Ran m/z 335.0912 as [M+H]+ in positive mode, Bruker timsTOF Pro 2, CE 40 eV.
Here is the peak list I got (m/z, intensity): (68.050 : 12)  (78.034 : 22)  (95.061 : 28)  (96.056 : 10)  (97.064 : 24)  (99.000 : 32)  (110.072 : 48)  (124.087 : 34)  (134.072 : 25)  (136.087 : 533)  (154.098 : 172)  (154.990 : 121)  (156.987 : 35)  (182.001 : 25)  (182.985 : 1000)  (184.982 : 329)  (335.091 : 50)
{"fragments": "182.985 C8H4ClO3+, 154.990 C7H4ClO2+, 136.087 C7H10N3+, 124.087 C6H10N3+, 110.072 C5H8N3+, 99.000 C5H4Cl+", "formula": "C15H15ClN4O3", "groups": "amide; benzene ring; aryl chloride", "smiles": "Cc1nnc2n1CC(NC(=O)c1cc(Cl)c3c(c1)OCO3)CC2"}
